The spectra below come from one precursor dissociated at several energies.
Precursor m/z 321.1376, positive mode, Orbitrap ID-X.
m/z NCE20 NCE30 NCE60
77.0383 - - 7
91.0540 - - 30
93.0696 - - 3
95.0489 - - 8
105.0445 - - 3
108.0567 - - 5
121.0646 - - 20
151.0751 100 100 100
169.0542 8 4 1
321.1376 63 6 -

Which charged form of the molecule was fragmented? [M+H]+
For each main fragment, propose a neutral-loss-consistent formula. 151.0751 C9H11O2+, 121.0646 C8H9O+, 91.0540 C7H7+
Q: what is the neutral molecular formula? C15H20N4O2S
Give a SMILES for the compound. COc1cc(CN2CCN(c3cnsn3)CC2)cc(OC)c1
